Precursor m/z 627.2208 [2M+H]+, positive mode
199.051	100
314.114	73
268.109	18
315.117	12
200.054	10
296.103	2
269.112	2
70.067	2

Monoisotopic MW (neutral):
313.1063
Predicted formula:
C16H15N3O4
Putative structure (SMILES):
O=C(O)C1CCCN1C(=O)c1cccc(Oc2cnccn2)c1
Compound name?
1-[3-(pyrazin-2-yloxy)benzoyl]pyrrolidine-2-carboxylic acid
MS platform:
Bruker timsTOF Pro 2
Which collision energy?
40 eV
CCS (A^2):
238.9
